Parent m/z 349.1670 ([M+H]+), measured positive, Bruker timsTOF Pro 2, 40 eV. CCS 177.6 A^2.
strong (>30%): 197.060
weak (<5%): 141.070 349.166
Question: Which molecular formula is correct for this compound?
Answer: C20H20N4O2
Question: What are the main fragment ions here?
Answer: 197.060 C13H9O2+
Question: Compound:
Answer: 3-ethyl-7-(2-phenoxybenzoyl)-5H,6H,7H,8H-[1,2,4]triazolo[4,3-a]pyrazine
Question: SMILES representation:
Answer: CCc1nnc2n1CCN(C(=O)c1ccccc1Oc1ccccc1)C2
